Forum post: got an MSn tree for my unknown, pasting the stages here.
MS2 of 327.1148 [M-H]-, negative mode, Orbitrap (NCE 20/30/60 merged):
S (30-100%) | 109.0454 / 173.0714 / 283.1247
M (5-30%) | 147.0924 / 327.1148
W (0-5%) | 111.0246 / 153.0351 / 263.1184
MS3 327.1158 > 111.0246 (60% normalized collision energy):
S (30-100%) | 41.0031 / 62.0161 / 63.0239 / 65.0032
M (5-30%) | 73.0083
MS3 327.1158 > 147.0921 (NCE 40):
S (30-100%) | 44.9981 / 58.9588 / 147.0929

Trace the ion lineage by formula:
C18H16FN2O3- -(C9H13FN2O3)-> C9H3-
C18H16FN2O3- -(C9H5FO3)-> C9H11N2-
- Give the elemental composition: C18H17FN2O3
- Translate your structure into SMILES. O=C(O)c1ccc(CNC(=O)Cc2ccc(F)cc2)nc1C1CC1
